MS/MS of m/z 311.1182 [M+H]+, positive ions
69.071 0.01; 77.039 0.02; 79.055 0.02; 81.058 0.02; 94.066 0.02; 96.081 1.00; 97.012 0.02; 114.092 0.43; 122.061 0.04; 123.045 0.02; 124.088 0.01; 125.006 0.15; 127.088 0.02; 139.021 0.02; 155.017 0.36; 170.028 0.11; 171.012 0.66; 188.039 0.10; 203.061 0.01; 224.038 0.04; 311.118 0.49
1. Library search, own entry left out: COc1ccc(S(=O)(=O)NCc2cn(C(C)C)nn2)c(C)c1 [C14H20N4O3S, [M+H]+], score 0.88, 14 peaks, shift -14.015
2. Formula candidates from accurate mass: C13H18N4O3S (+3.1 ppm), C8H19ClN8OS (+5.9 ppm), C10H22N4O3S2 (-7.8 ppm); 46 CHNOPSFCl formulas within 10 ppm
3. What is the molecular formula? C13H18N4O3S
4. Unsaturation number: 7
5. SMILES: CCCn1cc(CNS(=O)(=O)c2ccccc2OC)nn1
6. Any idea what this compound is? 2-methoxy-N-[(1-propyl-1H-1,2,3-triazol-4-yl)methyl]benzene-1-sulfonamide
7. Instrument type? Bruker timsTOF Pro 2
8. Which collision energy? 20 eV
9. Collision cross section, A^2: 171.6
